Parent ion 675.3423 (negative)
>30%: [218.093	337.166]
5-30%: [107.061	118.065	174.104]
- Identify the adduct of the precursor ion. [2M-H]-
- Which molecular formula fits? C19H22N4O2
- Anyone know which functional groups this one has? amide, benzene ring, pyrazole
- Which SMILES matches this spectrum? O=C(NCCCC(=O)N1CCc2ccccc21)c1cc(C2CC2)[nH]n1
- Instrument: Bruker timsTOF Pro 2
- Which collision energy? stepped 20/40/60 eV
- Collision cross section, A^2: 249.3
